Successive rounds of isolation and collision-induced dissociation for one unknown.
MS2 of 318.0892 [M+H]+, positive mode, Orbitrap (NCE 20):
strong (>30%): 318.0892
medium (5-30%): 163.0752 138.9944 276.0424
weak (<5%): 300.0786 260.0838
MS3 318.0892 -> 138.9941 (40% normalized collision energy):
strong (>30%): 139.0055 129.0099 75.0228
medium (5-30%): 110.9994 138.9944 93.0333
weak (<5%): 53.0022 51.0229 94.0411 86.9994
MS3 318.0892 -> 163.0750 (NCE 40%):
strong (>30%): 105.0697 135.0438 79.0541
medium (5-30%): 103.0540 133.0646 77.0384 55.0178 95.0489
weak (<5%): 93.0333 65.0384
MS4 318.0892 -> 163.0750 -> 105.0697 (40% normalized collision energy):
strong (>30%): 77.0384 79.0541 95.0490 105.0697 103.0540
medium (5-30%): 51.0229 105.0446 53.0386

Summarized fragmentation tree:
C17H17ClNO3+ -(C10H13NO2)-> C7H4ClO+
C17H17ClNO3+ -(C7H6ClNO)-> C10H11O2+ -(C2H2O2)-> C8H9+
1. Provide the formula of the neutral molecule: C17H16ClNO3
2. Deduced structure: N(C(=O)c1ccccc1Cl)c1cc2c(cc1CCC)OCO2
3. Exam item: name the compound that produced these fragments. 2-chloro-N-(6-propyl-1,3-benzodioxol-5-yl)benzamide
